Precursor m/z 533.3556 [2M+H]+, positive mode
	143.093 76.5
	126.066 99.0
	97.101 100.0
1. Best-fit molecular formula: C13H22N4O2
2. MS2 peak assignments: 143.093 C5H11N4O+; 126.066 C5H8N3O+; 97.101 C7H13+
3. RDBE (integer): 5
4. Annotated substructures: amide
5. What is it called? N-[3-(5-oxo-2,5-dihydro-1H-1,2,4-triazol-3-yl)propyl]cycloheptanecarboxamide
6. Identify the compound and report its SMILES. O=C(NCCCc1nc(=O)[nH][nH]1)C1CCCCCC1
7. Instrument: Bruker timsTOF Pro 2
8. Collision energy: 60 eV
9. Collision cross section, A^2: 240.0
